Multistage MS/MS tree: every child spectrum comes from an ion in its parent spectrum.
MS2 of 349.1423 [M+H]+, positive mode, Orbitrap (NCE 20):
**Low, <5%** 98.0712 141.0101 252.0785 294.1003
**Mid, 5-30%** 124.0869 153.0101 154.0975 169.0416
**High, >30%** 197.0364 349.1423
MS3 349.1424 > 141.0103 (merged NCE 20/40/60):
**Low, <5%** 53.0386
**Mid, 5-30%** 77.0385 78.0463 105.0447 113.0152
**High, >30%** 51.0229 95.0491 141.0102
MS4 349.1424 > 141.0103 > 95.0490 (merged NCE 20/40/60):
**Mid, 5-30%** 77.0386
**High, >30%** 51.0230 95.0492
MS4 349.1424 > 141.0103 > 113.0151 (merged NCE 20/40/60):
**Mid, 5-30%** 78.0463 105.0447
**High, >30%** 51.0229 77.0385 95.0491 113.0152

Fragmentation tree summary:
C17H22ClN4O2+ -(C10H16N4O)-> C7H6ClO+ -(CO)-> C6H6Cl+
formula	C17H21ClN4O2
smiles	CCCOc1ccc(Cl)cc1C(=O)N1CC(n2nc(C)nc2C)C1
